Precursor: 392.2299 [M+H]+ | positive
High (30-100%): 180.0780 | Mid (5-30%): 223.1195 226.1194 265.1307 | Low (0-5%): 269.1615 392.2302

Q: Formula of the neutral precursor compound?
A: C19H29N5O4
Q: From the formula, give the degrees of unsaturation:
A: 8
Q: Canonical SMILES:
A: CCOC(Cn1ncc(C(=O)N2CCOCC2c2cccn2C)c1N)OCC
Q: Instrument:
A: Bruker timsTOF Pro 2
Q: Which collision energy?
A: 20 eV
Q: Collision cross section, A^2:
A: 195.5
